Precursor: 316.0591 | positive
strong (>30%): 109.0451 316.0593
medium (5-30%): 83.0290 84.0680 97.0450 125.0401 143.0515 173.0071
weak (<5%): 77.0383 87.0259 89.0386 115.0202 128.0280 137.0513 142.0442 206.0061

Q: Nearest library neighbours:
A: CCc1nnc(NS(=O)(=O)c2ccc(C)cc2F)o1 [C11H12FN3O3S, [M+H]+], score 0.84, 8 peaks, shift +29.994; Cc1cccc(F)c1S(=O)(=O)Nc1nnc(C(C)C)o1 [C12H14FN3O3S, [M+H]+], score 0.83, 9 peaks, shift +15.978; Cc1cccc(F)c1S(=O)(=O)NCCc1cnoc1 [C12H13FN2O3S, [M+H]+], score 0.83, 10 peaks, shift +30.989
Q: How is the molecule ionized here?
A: [M+H]+
Q: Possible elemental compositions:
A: C12H14FN3O2S2 (+2.1 ppm), C15H5N7O2 (+4.3 ppm), C11H11ClFN5O3 (-5.1 ppm), C7H14F4NO6P (+7.4 ppm), C10H18ClNO6S (-8.0 ppm); 66 CHNOPSFCl formulas within 10 ppm
Q: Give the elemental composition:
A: C12H14FN3O2S2
Q: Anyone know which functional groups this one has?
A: sulfonamide, benzene ring, aryl fluoride
Q: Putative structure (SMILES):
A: Cc1ccc(S(=O)(=O)Nc2nnc(C(C)C)s2)c(F)c1
Q: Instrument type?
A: Bruker timsTOF Pro 2
Q: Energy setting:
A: stepped 20/40/60 eV
Q: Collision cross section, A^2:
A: 167.5
